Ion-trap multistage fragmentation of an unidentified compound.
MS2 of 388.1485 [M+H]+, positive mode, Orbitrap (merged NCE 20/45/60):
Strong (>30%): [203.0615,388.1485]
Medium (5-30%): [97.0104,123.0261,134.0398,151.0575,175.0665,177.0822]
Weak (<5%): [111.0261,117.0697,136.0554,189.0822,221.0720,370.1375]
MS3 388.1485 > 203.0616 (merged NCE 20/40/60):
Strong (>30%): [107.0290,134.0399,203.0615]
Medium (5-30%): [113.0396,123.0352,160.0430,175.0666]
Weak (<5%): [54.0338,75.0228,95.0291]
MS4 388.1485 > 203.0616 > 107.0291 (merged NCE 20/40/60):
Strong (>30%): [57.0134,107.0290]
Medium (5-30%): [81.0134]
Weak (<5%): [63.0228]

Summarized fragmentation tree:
C20H23FN3O2S+ -(C9H15NOS)-> C11H8FN2O+
Molecular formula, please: C20H22FN3O2S. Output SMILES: Cn1nc(-c2ccc(F)cc2)cc1C(=O)NCCC(CCO)c1cccs1.
